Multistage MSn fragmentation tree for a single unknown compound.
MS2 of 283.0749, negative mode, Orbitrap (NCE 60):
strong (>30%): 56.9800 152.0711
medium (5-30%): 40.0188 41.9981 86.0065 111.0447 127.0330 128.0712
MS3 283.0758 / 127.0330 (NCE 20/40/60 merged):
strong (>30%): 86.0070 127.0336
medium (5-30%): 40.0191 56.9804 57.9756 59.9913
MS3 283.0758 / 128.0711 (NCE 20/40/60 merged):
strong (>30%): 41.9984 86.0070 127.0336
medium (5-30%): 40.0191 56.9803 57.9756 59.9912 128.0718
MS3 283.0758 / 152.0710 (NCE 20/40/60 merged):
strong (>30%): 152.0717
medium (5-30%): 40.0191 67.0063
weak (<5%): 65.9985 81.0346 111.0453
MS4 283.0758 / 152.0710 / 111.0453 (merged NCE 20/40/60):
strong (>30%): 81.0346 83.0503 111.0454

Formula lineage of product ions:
C12H15N2O4S-, minus C7H8O4 gives C5H7N2S-
C12H15N2O4S-, minus C6H5NO2S gives C6H10NO2-
Adduct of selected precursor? [M-H]-
Which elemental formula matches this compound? C12H16N2O4S
Report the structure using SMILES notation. O=C(O)c1csc(CCNC(=O)C2CCCCO2)n1
